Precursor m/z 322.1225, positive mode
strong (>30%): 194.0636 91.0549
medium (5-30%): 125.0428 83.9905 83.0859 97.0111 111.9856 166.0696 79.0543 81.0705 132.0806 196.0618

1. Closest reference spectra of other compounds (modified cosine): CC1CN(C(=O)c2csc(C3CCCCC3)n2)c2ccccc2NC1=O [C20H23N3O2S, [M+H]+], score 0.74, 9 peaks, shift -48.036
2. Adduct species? [M+H]+
3. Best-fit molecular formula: C15H19N3O3S
4. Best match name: 2-cyclohexyl-N-(2,6-dioxopiperidin-3-yl)-1,3-thiazole-4-carboxamide
5. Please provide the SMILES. c1sc(C2CCCCC2)nc1C(=O)NC1CCC(=O)NC1=O
6. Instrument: Bruker timsTOF Pro 2
7. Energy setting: 60 eV
8. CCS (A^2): 181.8
